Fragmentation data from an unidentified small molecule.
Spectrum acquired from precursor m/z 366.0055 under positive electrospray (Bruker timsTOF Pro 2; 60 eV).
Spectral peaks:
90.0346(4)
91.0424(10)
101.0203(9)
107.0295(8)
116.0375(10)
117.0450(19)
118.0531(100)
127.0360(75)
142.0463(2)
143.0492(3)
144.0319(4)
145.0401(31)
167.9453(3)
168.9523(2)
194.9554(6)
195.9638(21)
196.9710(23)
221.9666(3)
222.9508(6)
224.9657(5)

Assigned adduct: [M+H]+. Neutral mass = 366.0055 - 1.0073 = 364.9982 Da.
Allowing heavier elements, C15H10BrF2N3O fits at +1.9 ppm (RDBE 11).
Going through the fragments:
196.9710 C7H6BrN2+, loss of C8H5F2NO
145.0401 C8H5N2O+, loss of C7H6BrF2N
127.0360 C7H5F2+, loss of C8H6BrN3O
118.0531 C7H6N2+, loss of C8H5BrF2NO
117.0450 C7H5N2+, loss of C8H6BrF2NO
116.0375 C7H4N2+, loss of C8H7BrF2NO
107.0295 C7H4F+, loss of C8H7BrFN3O
Candidate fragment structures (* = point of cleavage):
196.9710 *c1c[nH]c2ncc(Br)cc12
145.0401 *C(=O)c1c[nH]c2ncc(*)cc12
127.0360 *Cc1cc(F)ccc1F
118.0531 *c1cnc2[nH]cc(*)c2c1
Identity: 5-bromo-N-[(2,5-difluorophenyl)methyl]-1H-pyrrolo[2,3-b]pyridine-3-carboxamide, C15H10BrF2N3O, structure C(NC(=O)c1c[nH]c2ncc(Br)cc12)c1cc(F)ccc1F.
